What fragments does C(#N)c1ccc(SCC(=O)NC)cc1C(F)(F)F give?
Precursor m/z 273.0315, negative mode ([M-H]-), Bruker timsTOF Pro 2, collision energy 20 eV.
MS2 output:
273.031 3 C11H8F3N2OS-
241.989 7 C10H3F3NOS-
216.010 100 C9H5F3NS-
213.994 13 C9H3F3NS-
170.023 4 C8H3F3N-
